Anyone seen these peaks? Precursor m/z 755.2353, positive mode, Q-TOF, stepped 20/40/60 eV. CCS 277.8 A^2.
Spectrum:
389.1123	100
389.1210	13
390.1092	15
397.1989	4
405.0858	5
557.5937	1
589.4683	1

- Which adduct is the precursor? [2M+Na]+
- Deduce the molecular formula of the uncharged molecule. C15H21F3N2O3S
